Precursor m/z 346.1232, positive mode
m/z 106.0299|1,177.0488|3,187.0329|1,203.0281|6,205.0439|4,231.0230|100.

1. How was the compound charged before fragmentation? [M+H]+
2. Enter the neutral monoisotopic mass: 345.1147
3. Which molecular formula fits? C17H19N3O3S
4. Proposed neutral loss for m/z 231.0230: C6H13NO
5. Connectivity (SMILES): O=C(Nc1ccsc1C(=O)NC1CCCOCC1)c1ccncc1
6. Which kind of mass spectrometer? Bruker timsTOF Pro 2
7. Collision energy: 40 eV
8. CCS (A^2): 191.8
